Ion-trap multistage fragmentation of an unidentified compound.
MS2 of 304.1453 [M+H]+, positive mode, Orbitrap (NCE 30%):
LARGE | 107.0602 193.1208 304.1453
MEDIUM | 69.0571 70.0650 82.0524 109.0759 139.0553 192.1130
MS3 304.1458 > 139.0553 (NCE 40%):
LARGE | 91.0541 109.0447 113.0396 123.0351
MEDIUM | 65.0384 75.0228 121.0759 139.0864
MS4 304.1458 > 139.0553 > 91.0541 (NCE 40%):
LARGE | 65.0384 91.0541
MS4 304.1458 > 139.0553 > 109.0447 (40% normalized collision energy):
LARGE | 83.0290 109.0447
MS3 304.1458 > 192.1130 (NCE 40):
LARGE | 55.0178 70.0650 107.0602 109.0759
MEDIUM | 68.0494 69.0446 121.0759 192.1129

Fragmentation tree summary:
C16H19FN3O2+ -(C8H11N3O)-> C8H8FO+ -(CHFO)-> C7H7+
C16H19FN3O2+ -(C8H11N3O)-> C8H8FO+ -(CH2O)-> C7H6F+
C16H19FN3O2+ -(C6H5FO)-> C10H14N3O+
Question: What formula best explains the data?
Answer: C16H18FN3O2
Question: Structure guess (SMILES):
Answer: CC(Oc1ccccc1F)C(=O)N1CC(Cn2ccnc2)C1
